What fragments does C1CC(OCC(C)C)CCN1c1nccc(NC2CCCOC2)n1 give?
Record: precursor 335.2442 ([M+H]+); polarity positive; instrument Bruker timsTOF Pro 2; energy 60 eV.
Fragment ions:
TALL (30-100%): 123.067 [C5H7N4+]	149.083 [C7H9N4+]	177.114 [C9H13N4+]	207.124. MEDIUM (5-30%): 81.045 [C4H5N2+]	85.065 [C5H9O+]	94.040 [C4H4N3+]	135.068 [C6H7N4+]	147.068 [C7H7N4+]	160.087	161.084 [C8H9N4+]	162.094	163.098 [C8H11N4+]	175.098 [C9H11N4+]	189.114	233.140.
Collision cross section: 192.9
